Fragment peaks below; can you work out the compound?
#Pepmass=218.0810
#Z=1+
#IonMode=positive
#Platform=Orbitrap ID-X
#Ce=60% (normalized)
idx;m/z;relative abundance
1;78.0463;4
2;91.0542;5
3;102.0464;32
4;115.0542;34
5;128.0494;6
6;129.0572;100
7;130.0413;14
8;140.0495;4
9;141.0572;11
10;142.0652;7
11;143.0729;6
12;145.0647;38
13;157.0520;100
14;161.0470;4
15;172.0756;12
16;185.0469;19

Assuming [M+H]+, what neutral mass results? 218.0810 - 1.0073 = 217.0737 Da.
Filtering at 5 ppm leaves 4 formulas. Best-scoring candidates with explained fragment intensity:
C10H13F2NS +0.2 ppm, 10%
C12H11NO3 -0.8 ppm, 100%
C7H12ClN5O +3.2 ppm, 2%
C6H12N5O2P +4.0 ppm, 67%
Highest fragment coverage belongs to C12H11NO3, which deviates by -0.8 ppm and has RDBE 8.
Working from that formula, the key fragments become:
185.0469 C11H7NO2+, loss of CH5O
172.0756 C11H10NO+, loss of formic acid (or H2O + CO) (CH2O2)
157.0520 C10H7NO+, loss of C2H5O2
142.0652 C10H8N+, loss of C2H4O3
141.0572 C10H7N+, loss of C2H5O3
129.0572 C9H7N+, loss of C3H5O3
128.0494 C9H6N+, loss of C3H6O3
Identified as COc1cccc(-c2c[nH]cc2C(=O)O)c1 (molecular formula C12H11NO3).
